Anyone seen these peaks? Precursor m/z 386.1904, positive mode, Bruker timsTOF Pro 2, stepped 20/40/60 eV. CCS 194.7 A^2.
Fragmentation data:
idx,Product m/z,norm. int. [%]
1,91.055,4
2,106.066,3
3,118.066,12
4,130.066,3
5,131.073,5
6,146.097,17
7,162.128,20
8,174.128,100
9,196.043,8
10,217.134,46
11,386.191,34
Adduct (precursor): [M+H]+. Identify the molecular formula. C21H27N3O2S. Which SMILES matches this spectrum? O=C(NCc1ccccc1N1CCCCC1)N1CCOC(c2ccsc2)C1.
